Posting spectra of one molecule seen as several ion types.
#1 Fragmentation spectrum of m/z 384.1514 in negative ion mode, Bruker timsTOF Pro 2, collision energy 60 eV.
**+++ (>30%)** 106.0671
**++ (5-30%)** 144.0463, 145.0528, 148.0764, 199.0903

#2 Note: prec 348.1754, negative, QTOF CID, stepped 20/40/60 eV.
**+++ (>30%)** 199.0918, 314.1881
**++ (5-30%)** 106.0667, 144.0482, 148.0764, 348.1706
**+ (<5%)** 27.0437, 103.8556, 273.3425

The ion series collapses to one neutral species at 349.1820 from 384.1514 as [M+Cl]-; 349.1827 from 348.1754 as [M-H]-.
1. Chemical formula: C18H27N3O2S
2. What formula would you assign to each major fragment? from the [M-H]- precursor, 199.0918 C9H15N2OS-; 148.0764 C9H10NO-; 144.0482 C6H10NOS-; 106.0667 C7H8N-
3. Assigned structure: CCN1CCCC(NC(=O)CSCC(=O)Nc2ccc(C)cc2)C1
